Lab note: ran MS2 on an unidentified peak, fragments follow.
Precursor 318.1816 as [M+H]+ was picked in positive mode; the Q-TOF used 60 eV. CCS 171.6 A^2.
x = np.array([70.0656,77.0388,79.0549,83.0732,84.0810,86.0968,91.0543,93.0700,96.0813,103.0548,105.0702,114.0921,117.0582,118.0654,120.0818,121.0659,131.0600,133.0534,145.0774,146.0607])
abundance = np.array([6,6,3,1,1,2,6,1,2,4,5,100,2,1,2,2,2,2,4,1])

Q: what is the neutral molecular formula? C17H23N3O3
SMILES: Cc1cc(C)cc(OCc2noc(CN(CCO)C3CC3)n2)c1
